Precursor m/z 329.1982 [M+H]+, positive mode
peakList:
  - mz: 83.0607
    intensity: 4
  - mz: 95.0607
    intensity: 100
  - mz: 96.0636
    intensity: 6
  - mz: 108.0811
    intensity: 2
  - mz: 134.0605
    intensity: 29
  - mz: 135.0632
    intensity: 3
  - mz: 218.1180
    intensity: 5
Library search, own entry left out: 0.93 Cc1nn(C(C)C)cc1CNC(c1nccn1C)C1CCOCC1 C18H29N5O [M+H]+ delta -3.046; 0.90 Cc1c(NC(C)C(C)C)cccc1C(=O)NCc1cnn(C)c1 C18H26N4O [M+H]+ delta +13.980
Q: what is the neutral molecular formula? C18H24N4O2
Fragment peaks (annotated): 218.1180 C13H16NO2+; 134.0605 C8H8NO+; 95.0607 C5H7N2+; 83.0607 C4H7N2+
Proposed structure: Cc1cc(C(=O)NCc2ccnn2C)ccc1NC(=O)CC(C)C
Any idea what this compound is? 3-methyl-N-[(1-methyl-1H-pyrazol-5-yl)methyl]-4-(3-methylbutanamido)benzamide
Which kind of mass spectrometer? Bruker timsTOF Pro 2
Collision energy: 40 eV
CCS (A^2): 192.0
